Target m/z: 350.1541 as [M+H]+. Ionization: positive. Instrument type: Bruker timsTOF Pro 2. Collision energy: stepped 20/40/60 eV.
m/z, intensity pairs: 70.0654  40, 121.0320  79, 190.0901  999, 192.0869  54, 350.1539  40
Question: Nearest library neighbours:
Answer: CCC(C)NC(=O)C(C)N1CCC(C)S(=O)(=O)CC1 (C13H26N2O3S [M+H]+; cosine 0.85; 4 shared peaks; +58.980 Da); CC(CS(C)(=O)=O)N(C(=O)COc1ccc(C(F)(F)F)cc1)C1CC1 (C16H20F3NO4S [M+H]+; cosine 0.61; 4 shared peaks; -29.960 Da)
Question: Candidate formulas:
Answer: C12H26F2NO6P (+0.7 ppm), C17H23N3O3S (+2.3 ppm), C19H21F2NO3 (-6.1 ppm); 60 CHNOPSFCl formulas within 10 ppm
Question: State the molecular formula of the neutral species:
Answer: C17H23N3O3S
Question: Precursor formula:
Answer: C17H24N3O3S+
Question: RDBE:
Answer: 8
Question: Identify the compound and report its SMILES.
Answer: O=S(C)(=O)CC(C)N(Cc1nc(-c2ccc(C)cc2)no1)C1CC1
